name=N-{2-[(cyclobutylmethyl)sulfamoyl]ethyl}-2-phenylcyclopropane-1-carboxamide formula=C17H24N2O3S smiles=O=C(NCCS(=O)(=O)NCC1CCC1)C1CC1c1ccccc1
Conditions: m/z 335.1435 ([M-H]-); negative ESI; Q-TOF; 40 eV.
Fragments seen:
63.9626 (7), 64.9702 (19), 78.9859 (9), 93.0018 (7), 102.0021 (12), 130.0333 (6), 134.0283 (6), 147.0364 (24), 148.0441 (100), 162.0598 (71)
CCS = 185.6
